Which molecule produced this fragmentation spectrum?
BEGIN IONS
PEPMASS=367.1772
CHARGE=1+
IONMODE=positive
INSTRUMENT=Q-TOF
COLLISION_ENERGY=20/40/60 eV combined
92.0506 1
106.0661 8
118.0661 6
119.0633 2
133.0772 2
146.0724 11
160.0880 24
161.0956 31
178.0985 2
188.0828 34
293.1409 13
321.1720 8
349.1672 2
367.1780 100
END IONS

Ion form [M+H]+; neutral M computed as 367.1772 - 1.0073 = 366.1699.
The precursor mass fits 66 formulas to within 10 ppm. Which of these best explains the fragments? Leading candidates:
C20H22N4O3 +2.0 ppm, 99%
C18H27N2O4P -2.5 ppm, 100%
C19H27ClN2O3 -3.0 ppm, 100%
C14H23N8O2P +4.8 ppm, 100%
Same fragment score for C20H22N4O3 and C18H27N2O4P; reported formula C20H22N4O3 (error +2.0 ppm, RDBE 12).
Fragments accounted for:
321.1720 C19H21N4O+, loss of formic acid (or H2O + CO) (CH2O2)
293.1409 C17H17N4O+, loss of C3H6O2 (methyl acetate or propionic acid)
188.0828 C10H10N3O+, loss of C10H13NO2
160.0880 C9H10N3+, loss of C11H13NO3
146.0724 C8H8N3+, loss of C12H15NO3
118.0661 C8H8N+, loss of C12H15N3O3
106.0661 C7H8N+, loss of C13H15N3O3
Taken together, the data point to 2-methyl-3-(4-{1,3,6-trimethyl-1H-pyrazolo[3,4-b]pyridine-4-amido}phenyl)propanoic acid (C20H22N4O3; Cc1cc(C(=O)Nc2ccc(CC(C)C(=O)O)cc2)c2c(C)nn(C)c2n1).
